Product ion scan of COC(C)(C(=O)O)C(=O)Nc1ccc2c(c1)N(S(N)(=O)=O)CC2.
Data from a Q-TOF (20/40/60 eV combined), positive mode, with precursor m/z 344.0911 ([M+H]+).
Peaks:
Intense, > 30 %	185.0723, 187.0879, 214.0657, 263.1032, 266.0603
Moderate, 5–30 %	103.0411, 106.0661, 132.0748, 133.0772, 157.0773, 158.0767, 167.0616, 169.0773, 219.1137, 298.0860, 344.0922
Collision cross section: 181.0
